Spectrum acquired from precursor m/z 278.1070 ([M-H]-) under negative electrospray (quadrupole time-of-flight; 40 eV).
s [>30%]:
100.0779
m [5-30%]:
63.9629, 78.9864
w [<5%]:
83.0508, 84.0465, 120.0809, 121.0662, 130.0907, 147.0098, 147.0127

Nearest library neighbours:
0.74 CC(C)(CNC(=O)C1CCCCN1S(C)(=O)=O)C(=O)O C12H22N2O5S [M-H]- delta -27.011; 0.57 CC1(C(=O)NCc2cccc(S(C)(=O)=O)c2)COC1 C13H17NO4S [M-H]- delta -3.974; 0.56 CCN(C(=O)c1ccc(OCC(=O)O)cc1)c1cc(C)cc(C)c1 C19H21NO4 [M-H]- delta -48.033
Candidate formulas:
C11H21NO5S (+0.8 ppm), C9H18ClF4N3 (+6.2 ppm), C9H18FN5O2S (-8.1 ppm), C7H12F3N9 (-9.0 ppm); 23 CHNOPSFCl formulas within 10 ppm
Formula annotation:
C11H21NO5S
Q: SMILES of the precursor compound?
CCC(C)(CO)C(=O)NC1CS(=O)(=O)CC1OC
